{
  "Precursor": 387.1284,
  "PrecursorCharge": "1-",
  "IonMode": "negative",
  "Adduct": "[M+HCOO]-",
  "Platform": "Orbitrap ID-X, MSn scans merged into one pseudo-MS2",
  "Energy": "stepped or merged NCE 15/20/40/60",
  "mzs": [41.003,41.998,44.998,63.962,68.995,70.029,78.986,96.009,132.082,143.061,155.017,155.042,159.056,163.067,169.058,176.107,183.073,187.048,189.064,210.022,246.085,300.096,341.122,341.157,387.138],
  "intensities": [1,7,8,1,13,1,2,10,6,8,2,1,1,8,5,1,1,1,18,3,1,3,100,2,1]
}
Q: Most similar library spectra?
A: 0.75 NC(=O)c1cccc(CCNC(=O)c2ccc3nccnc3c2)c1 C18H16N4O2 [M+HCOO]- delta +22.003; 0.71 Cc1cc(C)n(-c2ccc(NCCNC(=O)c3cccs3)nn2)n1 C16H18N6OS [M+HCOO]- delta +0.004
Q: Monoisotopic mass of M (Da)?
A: 342.1304
Q: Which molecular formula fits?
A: C15H17F3N4O2
Q: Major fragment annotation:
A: 341.122 C15H16F3N4O2-, 300.096 C13H13F3N3O2-, 189.064 C8H8F3N2-, 169.058 C8H7F2N2-, 163.067 C9H8FN2-, 143.061 C9H7N2-, 68.995 CF3-, 41.998 CNO-
Q: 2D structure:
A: Cc1cc(CNC(=O)Cn2nc(C(F)(F)F)c3c2CCCC3)on1
